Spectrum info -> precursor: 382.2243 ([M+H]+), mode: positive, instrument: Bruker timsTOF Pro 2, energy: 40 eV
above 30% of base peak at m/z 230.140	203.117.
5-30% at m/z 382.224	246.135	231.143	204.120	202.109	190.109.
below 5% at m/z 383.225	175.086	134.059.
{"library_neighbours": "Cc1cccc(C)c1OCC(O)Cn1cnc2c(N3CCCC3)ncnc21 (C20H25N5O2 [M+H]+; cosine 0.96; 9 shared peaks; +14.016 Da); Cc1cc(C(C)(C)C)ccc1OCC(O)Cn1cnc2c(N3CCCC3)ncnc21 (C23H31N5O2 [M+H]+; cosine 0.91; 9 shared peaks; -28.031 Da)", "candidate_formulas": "C21H27N5O2 (+1.4 ppm), C13H28F5N5O2 (+1.9 ppm), C16H27F4N5O (+4.9 ppm); 35 CHNOPSFCl formulas within 10 ppm", "formula": "C21H27N5O2", "fragments": "230.140 C12H16N5+, 202.109 C10H12N5+, 190.109 C9H12N5+", "groups": "alcohol, benzene ring, pyrrolidine, imidazole, pyrimidine", "smiles": "Cc1ccc(C)c(OCC(O)Cn2cnc3c(N4CCCC4)ncnc32)c1C"}
